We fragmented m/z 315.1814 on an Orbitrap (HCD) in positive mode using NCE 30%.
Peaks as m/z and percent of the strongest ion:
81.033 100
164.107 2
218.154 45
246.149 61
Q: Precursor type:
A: [M+H]+
Q: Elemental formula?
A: C17H22N4O2
Q: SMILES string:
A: O=C(c1ccc(Cn2ccnn2)o1)N1CCC2(CCCC2)CC1
